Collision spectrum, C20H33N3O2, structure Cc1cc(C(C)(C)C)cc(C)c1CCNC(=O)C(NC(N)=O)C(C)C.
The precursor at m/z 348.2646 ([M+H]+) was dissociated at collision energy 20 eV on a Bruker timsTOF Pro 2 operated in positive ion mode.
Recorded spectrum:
115.0870(10%)
143.0821(7%)
189.1645(56%)
206.1911(41%)
275.1757(8%)
305.2597(100%)
331.2386(13%)
348.2655(5%)
